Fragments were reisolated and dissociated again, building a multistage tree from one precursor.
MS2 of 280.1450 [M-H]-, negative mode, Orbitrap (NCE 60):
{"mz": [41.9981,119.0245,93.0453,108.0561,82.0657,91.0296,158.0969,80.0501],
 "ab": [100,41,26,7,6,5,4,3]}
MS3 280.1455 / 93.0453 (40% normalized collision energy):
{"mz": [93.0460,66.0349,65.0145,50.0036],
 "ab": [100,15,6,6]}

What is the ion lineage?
C17H18N3O-, minus C12H13NO gives C5H5N2-
FORMULA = C17H19N3O
SMILES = N1(C(=O)Nc2ccncc2)CCCCC1c1ccccc1
